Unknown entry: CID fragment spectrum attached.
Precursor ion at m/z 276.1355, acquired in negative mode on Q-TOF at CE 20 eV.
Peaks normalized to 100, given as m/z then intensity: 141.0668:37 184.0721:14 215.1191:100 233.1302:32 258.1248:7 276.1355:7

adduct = [M-H]-
formula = C14H19N3O3
smiles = NC(=O)N1CCC(NC(=O)C(O)Cc2ccccc2)C1
